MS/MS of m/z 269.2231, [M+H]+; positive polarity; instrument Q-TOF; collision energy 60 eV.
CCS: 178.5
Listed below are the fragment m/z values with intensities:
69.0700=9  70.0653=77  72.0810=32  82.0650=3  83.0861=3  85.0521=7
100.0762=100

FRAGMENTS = 100.0762 C5H10NO+, 72.0810 C4H10N+, 70.0653 C4H8N+
FORMULA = C15H28N2O2
GROUPS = amide, tertiary amine, morpholine
NAME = N-(1-cyclobutylpentyl)-4-methylmorpholine-2-carboxamide
SMILES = CCCCC(NC(=O)C1CN(C)CCO1)C1CCC1
